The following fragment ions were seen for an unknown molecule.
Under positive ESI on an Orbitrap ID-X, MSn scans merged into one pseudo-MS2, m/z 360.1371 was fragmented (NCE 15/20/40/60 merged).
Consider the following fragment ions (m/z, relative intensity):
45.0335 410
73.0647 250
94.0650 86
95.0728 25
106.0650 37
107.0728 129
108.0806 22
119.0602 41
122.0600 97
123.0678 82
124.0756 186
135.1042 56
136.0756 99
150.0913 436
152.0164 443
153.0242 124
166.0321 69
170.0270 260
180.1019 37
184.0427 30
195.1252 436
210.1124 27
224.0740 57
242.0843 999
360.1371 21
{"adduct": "[M+H]+", "neutral_mass": "359.1304", "precursor_ion": "C18H22N3O3S+", "fragments": "242.0843 C11H16NO3S+; 195.1252 C11H17NO2+; 152.0164 C7H6NOS+", "formula": "C18H21N3O3S", "rdbe": "10", "class": "Benzimidazoles / Sulfinylbenzimidazoles", "groups": "methoxy; benzene ring; pyridine; imidazole", "smiles": "COCCCOc1ccnc(C[S+]([O-])c2nc3ccccc3[nH]2)c1C", "name": "Rabeprazole"}
